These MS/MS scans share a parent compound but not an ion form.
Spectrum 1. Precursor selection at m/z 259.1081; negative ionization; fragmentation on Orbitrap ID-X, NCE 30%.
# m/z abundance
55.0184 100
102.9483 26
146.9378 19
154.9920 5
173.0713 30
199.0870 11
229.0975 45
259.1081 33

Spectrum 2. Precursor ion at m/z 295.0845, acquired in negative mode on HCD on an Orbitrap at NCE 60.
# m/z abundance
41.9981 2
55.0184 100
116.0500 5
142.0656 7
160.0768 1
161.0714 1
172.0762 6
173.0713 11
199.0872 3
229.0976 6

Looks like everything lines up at 260.1154 from 259.1081 as [M-H]-; 260.1151 from 295.0845 as [M+Cl]- neutral.
formula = C14H16N2O3
fragments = from the [M+Cl]- precursor, 229.0976 C13H13N2O2-; 173.0713 C10H9N2O-; 172.0762 C11H10NO-; 142.0656 C10H8N-; 55.0184 C3H3O-
smiles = O1CC(C)(C(=O)Nc2cccc3c2CN(C)C3=O)C1
